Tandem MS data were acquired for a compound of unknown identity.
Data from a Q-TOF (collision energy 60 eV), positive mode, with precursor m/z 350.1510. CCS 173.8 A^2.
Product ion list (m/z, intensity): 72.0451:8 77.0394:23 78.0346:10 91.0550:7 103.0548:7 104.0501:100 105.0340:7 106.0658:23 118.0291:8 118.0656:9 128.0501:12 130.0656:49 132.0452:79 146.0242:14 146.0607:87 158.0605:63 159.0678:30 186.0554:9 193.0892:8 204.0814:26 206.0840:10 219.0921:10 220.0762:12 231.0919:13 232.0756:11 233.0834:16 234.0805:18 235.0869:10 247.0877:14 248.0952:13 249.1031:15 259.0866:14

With [M+H]+ as the ion type, we get M = 350.1510 - 1.0073 = 349.1437.
The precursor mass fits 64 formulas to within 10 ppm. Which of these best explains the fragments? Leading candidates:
C20H19N3O3 +3.1 ppm, 100%
C10H17F2N9O3 +4.2 ppm, 86%
C14H20N7O2P +6.1 ppm, 98%
Tie-break: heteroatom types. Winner C20H19N3O3 (+3.1 ppm, RDBE 13); runner-up C14H20N7O2P needs more element kinds.
With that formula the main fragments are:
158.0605 C10H8NO+, loss of C10H12N2O2
146.0607 C9H8NO+, loss of C11H12N2O2
132.0452 C8H6NO+, loss of C12H14N2O2
130.0656 C9H8N+, loss of C11H12N2O3
104.0501 C7H6N+, loss of C13H14N2O3
Annotation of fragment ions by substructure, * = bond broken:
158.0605 *Cn1ccc(=O)c2ccccc21
In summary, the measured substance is CN(C)C(=O)c1cccc(NC(=O)Cn2ccc(=O)c3ccccc32)c1, of composition C20H19N3O3.
